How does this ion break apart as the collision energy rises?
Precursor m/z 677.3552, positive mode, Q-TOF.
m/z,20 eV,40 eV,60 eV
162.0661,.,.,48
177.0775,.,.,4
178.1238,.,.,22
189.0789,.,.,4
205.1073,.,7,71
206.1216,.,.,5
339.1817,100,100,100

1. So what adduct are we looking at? [2M+H]+
2. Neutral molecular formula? C19H22N4O2
3. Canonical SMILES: CCN(C(=O)c1cnc2[nH]c(C)nc2c1)C(C)c1cccc(OC)c1
